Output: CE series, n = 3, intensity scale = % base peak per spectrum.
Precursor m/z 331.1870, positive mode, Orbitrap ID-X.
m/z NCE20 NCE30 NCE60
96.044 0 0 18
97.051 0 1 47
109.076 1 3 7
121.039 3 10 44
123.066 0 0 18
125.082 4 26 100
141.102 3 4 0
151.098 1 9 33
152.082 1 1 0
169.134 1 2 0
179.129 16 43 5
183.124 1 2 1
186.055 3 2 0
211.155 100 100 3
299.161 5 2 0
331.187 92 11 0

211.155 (C10H19N4O+) dominates at low energy and 125.082 (C5H9N4+) at high energy.
Q: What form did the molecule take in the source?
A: [M+H]+
Q: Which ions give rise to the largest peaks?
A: 211.155 C10H19N4O+, 179.129 C9H15N4+, 151.098 C7H11N4+, 125.082 C5H9N4+, 123.066 C5H7N4+, 121.039 C6H5N2O+, 96.044 C5H6NO+
Q: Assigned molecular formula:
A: C16H22N6O2
Q: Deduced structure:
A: CCn1c(C(=O)Nc2ccccn2)nnc1N1CCC(OC)CC1
